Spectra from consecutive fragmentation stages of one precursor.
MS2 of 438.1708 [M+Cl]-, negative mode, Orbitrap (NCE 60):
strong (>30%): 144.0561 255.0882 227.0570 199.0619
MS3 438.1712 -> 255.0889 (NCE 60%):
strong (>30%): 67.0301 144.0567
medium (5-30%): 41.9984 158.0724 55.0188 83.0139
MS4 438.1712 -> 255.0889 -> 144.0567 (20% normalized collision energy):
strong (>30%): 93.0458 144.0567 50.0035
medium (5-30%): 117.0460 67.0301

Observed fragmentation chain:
C23H25ClN5O2- -(C10H14ClN)-> C13H11N4O2- -(C5H5NO2)-> C8H6N3-
{"formula": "C23H25N5O2", "smiles": "Cc1cc(C)c(N2CC(C(=O)NCc3ccnc(-n4ccnc4)c3)CC2=O)c(C)c1"}
